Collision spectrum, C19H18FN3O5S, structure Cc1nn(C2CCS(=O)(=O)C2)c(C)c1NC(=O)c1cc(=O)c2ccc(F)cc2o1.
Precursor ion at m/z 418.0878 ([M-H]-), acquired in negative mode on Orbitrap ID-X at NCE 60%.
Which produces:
93.0339 2
95.0297 31
119.0297 5 C8H4F-
136.0510 53 C6H6N3O-
163.0194 100
